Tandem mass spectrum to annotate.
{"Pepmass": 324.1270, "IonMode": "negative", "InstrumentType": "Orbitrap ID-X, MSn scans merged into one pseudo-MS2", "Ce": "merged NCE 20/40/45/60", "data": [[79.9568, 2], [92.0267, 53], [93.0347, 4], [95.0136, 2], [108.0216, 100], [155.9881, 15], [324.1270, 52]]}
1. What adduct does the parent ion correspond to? [M-H]-
2. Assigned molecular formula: C16H23NO4S
3. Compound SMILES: CC1CCC(N(C)C(=O)CS(=O)(=O)c2ccc(O)cc2)CC1
